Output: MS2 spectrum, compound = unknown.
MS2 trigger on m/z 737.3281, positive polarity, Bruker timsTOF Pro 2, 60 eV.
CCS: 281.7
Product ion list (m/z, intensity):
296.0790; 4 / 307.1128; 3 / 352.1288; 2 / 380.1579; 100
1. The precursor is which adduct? [2M+Na]+
2. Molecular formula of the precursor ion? C38H46N6NaO8+
3. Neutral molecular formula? C19H23N3O4
4. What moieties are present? amide; tertiary amine; benzene ring
5. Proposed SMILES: CCN(CCNC(=O)c1ncoc1-c1ccc2c(c1)OCCO2)C1CC1
